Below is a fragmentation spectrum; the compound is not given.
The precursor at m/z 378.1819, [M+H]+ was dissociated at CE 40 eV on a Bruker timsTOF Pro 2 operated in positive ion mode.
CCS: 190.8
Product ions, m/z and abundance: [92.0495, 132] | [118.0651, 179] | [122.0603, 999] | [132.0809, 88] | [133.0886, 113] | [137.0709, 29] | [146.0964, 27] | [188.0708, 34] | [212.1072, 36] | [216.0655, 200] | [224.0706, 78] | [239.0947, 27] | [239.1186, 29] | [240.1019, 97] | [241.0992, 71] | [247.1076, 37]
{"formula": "C22H23N3O3", "rdbe": "13", "groups": "amide, methoxy, aniline nitrogen, benzene ring, pyridine, furan", "smiles": "COc1ccncc1CNC(=O)c1occc1CN1c2ccccc2CC1C", "name": "N-[(4-methoxypyridin-3-yl)methyl]-3-[(2-methyl-2,3-dihydro-1H-indol-1-yl)methyl]furan-2-carboxamide"}
